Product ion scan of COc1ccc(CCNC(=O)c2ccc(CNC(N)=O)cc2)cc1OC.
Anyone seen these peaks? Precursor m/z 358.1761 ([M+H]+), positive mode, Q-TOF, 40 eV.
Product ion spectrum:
177.0662|1.00[C9H9N2O2+] 165.0913|0.23[C10H13O2+] 164.0832|0.03[C8H10N3O+] 160.0397|0.58[C9H6NO2+] 150.0676|0.11 134.0606|0.06[C8H8NO+] 132.0454|0.35[C8H6NO+] 121.0655|0.02[C8H9O+] 106.0650|0.03[C7H8N+] 89.0389|0.05[C7H5+]
Ion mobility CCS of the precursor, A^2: 174.6
